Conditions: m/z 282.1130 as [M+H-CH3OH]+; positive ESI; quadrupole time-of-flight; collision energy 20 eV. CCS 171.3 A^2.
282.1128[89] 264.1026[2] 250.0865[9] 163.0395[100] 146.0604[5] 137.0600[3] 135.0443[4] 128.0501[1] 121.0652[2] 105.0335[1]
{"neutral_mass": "313.1314", "candidate_formulas": "C18H19NO4 (+1.7 ppm), C11H16F5N5 (-2.1 ppm), C12H21F2NO6 (-5.6 ppm), C10H24ClN5O2S (-6.3 ppm); 37 CHNOPSFCl formulas within 10 ppm", "formula": "C18H19NO4", "fragments": "250.0865 C16H12NO2+, 163.0395 C9H7O3+, 146.0604 C9H8NO+, 135.0443 C8H7O2+", "smiles": "COC(=O)c1cccc(C(=O)Nc2cccc(C(C)OC)c2)c1"}
